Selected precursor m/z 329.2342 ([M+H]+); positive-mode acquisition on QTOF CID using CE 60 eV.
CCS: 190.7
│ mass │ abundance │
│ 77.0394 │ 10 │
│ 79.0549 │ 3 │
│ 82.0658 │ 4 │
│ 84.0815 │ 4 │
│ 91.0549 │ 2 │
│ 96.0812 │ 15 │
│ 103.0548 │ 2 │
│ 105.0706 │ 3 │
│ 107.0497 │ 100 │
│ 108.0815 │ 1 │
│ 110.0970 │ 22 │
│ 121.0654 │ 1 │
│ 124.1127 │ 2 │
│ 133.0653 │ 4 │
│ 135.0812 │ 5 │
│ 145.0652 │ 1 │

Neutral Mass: 328.2263
Precursor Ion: C19H29N4O+
Fragments: 110.0970 C7H12N+; 107.0497 C7H7O+; 96.0812 C6H10N+
Diagnostic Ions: 107.0497 = hydroxybenzyl; 84.0815 = tetrahydropyridinium (piperidine type); 77.0394 = phenyl
Formula: C19H28N4O
Rdbe: 8
Groups: tertiary amine; benzene ring; piperidine
Smiles: c1ncn(CCN2CCC(CCc3ccc(OCC)cc3)CC2)n1
